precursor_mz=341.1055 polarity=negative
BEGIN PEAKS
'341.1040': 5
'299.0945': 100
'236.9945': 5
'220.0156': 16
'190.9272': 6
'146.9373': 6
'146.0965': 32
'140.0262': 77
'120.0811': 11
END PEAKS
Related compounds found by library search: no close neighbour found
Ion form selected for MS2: [M-H]-
Formula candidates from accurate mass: C17H15FN4O3 (-0.1 ppm), C19H19ClN2O2 (-2.1 ppm), C12H15F5N4O2 (+3.7 ppm), C12H24ClFN4S2 (+3.7 ppm), C16H19FO7 (+3.8 ppm); 40 CHNOPSFCl formulas within 5 ppm
Which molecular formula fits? C19H19ClN2O2
Putative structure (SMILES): CCc1ccc(NC2CC(=O)N(c3ccc(Cl)cc3C)C2=O)cc1
Proper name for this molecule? 1-(4-chloro-2-methylphenyl)-3-(4-ethylanilino)-2,5-pyrrolidinedione
Instrument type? Orbitrap ID-X
CE: NCE 15%
